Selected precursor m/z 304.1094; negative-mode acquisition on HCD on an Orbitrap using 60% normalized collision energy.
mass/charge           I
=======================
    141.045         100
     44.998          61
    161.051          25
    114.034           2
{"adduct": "[M+HCOO]-", "candidate_formulas": "C14H14FN3O (-3.4 ppm), C9H17N5O2S (+3.5 ppm), C6H16ClF2N7 (-4.6 ppm); 7 CHNOPSFCl formulas within 5 ppm", "formula": "C14H14FN3O", "precursor_ion": "C15H15FN3O3-", "fragments": "161.051 C9H6FN2-, 141.045 C9H5N2-", "smiles": "O=C(NCC1CC1)c1cc(-c2ccn[nH]2)ccc1F"}
